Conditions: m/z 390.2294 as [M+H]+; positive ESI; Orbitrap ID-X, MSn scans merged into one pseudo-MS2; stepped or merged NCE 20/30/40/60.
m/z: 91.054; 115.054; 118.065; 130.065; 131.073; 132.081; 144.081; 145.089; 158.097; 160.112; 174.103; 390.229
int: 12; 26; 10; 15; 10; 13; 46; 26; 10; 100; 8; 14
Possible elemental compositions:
C23H27N5O (+1.4 ppm), C19H35NO5S (-3.8 ppm), C17H29F2N5O3 (-4.4 ppm), C18H27F4N5 (+4.8 ppm); 26 CHNOPSFCl formulas within 5 ppm
Top-ranked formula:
C23H27N5O
